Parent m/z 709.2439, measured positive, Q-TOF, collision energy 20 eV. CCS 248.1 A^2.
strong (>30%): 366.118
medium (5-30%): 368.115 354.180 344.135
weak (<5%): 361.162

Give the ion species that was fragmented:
[2M+Na]+
Chemical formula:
C16H25NO3S2
